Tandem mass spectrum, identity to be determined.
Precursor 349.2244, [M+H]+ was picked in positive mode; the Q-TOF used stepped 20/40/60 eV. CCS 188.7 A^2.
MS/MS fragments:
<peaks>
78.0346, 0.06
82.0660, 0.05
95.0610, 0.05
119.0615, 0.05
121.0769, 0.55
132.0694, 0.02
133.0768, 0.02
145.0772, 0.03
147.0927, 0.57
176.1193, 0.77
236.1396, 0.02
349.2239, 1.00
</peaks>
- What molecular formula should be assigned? C18H28N4O3
- Which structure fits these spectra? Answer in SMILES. COC1CC(CO)N(C(=O)CCN2CCN(c3ccccn3)CC2)C1
